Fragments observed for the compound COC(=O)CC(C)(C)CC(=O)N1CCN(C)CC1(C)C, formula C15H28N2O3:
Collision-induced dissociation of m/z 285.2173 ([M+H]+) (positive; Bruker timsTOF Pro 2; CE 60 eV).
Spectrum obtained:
73.0659	100
86.0968	63
87.0812	62
83.0501	51
112.1130	40
129.1387	20
97.0887	15
97.0664	14
Collision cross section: 162.3
